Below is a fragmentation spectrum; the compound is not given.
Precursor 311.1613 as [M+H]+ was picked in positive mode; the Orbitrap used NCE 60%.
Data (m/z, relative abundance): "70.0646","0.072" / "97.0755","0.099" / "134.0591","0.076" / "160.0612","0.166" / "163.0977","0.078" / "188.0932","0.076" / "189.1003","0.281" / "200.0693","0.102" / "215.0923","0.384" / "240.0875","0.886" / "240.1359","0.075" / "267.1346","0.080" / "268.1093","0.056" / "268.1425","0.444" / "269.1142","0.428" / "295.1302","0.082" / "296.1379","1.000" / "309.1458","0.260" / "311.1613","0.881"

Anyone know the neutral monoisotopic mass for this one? 310.1542
Best-matching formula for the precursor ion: C16H19N6O+
Assign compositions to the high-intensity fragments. 296.1379 C15H16N6O+; 295.1302 C15H15N6O+; 269.1142 C13H13N6O+; 267.1346 C14H15N6+; 240.0875 C12H10N5O+; 189.1003 C9H11N5+; 188.0932 C9H10N5+; 160.0612 C7H6N5+
m/z 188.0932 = C9H10N5+
Which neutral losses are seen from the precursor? CH3 (a methyl radical) to 296.1379; C4H9N (pyrrolidine) to 240.0875
Are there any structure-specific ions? 70.0646 = pyrrolinium (proline/pyrrolidine immonium)
Which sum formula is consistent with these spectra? C16H18N6O
Unsaturation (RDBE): 11
Groups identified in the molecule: methoxy, aniline nitrogen, benzene ring, pyrrolidine, pyrazole, pyrimidine
Connectivity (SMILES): COc1ccc(Nc2nc(N3CCCC3)nc3[nH]ncc23)cc1
Identity: N-(4-methoxyphenyl)-6-(pyrrolidin-1-yl)-1H-pyrazolo[3,4-d]pyrimidin-4-amine
